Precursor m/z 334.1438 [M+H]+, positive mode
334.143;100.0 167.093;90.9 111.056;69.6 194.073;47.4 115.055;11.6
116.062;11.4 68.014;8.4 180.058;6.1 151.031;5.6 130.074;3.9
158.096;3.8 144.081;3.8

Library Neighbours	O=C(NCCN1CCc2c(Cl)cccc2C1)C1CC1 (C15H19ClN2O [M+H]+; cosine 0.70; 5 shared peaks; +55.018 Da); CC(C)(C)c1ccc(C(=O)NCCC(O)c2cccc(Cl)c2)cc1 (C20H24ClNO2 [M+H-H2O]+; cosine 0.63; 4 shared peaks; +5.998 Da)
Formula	C16H20ClN5O
Groups	amide, tertiary amine, benzene ring, aryl chloride
Smiles	c12cccc(Cl)c1CCN(CCNC(=O)c1cn(CC)nn1)C2
Name	N-[2-(5-chloro-1,2,3,4-tetrahydroisoquinolin-2-yl)ethyl]-1-ethyl-1H-1,2,3-triazole-4-carboxamide
Instrument	Bruker timsTOF Pro 2
Collision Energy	20/40/60 eV combined
Ccs	182.1
